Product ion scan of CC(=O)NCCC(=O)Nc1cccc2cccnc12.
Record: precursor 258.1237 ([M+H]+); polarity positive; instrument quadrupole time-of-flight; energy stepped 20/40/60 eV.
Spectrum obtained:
mz[72.0442]=0.14 C3H6NO+
mz[101.0390]=0.03
mz[114.0553]=0.25 C5H8NO2+
mz[118.0654]=0.03
mz[128.0500]=0.12 C9H6N+
mz[144.0683]=0.03 C9H8N2+
mz[145.0765]=1.00 C9H9N2+
mz[181.0768]=0.19 C12H9N2+
mz[199.0871]=0.08 C12H11N2O+
mz[258.1239]=0.06 C14H16N3O2+
Ion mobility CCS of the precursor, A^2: 154.0
